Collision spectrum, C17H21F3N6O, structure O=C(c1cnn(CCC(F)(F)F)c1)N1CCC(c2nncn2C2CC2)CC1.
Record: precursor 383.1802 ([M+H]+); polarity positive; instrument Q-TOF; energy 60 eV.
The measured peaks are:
<peaks>
95.025/1.00 <C4H3N2O+>
191.043/0.78 <C7H6F3N2O+>
</peaks>
CCS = 184.2
